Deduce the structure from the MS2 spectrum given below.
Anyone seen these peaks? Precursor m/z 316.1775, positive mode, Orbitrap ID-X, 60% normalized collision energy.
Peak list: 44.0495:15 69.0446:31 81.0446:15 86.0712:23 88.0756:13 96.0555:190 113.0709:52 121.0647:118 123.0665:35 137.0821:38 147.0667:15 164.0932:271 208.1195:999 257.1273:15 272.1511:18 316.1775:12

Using [M+H]+, the arithmetic 316.1775 - 1.0073 gives 315.1702 Da for M.
11 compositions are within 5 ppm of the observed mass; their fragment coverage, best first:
C16H21N5O2 +2.2 ppm, 100%
C13H22FN5O3 -1.4 ppm, 98%
C11H22ClN9 +4.9 ppm, 96%
C16H29NOS2 +3.7 ppm, 64%
Highest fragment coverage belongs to C16H21N5O2, which deviates by +2.2 ppm and has RDBE 9.
Interpretation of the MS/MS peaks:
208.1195 C9H14N5O+, loss of C7H8O
164.0932 C7H10N5+, loss of C9H12O2
123.0665 C5H7N4+, loss of C11H15NO2
121.0647 C8H9O+, loss of C8H13N5O; methoxybenzyl
Which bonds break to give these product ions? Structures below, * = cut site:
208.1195 *Cc1c(N)nc(N2CCOCC2)nc1N
123.0665 *Cc1c(N)nc(*)nc1N
121.0647 *Cc1ccc(OC)cc1
What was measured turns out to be COc1ccc(Cc2c(N)nc(N3CCOCC3)nc2N)cc1, i.e. C16H21N5O2.
